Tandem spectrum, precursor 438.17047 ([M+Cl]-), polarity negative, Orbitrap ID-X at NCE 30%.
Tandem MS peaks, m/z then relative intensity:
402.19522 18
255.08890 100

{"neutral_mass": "403.2008", "candidate_formulas": "C23H25N5O2 (+0.6 ppm), C15H26F5N5O2 (+1.0 ppm), C16H31F2NO8 (-1.7 ppm); 42 CHNOPSFCl formulas within 5 ppm", "formula": "C23H25N5O2", "fragments": "402.19522 C23H24N5O2-, 255.08890 C13H11N4O2-", "smiles": "Cc1cc(C)c(N2CC(C(=O)NCc3ccnc(-n4ccnc4)c3)CC2=O)c(C)c1"}
